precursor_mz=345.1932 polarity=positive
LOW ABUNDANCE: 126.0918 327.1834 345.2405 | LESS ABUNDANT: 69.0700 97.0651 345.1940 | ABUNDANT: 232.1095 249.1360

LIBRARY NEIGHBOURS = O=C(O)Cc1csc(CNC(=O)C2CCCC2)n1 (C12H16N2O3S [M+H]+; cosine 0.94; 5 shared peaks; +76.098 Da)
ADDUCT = [M+H]+
NEUTRAL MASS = 344.1848
FORMULA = C18H24N4O3
FRAGMENTS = 249.1360 C12H17N4O2+, 232.1095 C12H14N3O2+, 97.0651 C6H9O+, 69.0700 C5H9+
SMILES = Cc1nc(-c2noc(C3CCC(NC(=O)C4CCCC4)CC3)n2)co1
INSTRUMENT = Orbitrap ID-X
COLLISION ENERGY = NCE 20
